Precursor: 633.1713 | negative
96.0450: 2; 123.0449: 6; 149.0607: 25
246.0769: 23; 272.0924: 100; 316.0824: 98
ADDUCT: [2M-H]-
FORMULA: C16H15NO6
NAME: 5-{[2-(2,3-dihydro-1,4-benzodioxin-6-yl)acetamido]methyl}furan-2-carboxylic acid
SMILES: O=C(Cc1ccc2c(c1)OCCO2)NCc1ccc(C(=O)O)o1
INSTRUMENT: Bruker timsTOF Pro 2
COLLISION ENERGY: 20/40/60 eV combined
CCS: 246.5
